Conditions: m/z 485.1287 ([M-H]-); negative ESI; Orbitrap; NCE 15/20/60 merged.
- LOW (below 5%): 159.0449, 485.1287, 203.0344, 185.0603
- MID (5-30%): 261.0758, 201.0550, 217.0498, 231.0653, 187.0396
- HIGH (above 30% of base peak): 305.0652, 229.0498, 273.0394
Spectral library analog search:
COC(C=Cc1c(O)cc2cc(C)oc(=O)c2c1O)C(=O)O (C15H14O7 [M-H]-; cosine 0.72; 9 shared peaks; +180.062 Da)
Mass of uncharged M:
486.1373
Empirical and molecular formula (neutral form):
C21H26O13
Label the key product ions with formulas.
305.0652 C15H13O7-; 273.0394 C14H9O6-; 261.0758 C14H13O5-; 231.0653 C13H11O4-; 229.0498 C13H9O4-; 217.0498 C12H9O4-; 201.0550 C12H9O3-; 187.0396 C11H7O3-
Which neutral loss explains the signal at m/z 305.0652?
C6H12O6
Chemical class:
Organoheterocyclic compounds > Benzoxepines
Translate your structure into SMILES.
COC1CC(OC(O)C(O)C(O)C(O)C(O)CO)c2c(cc3cc(C)oc(=O)c3c2O)OC1=O
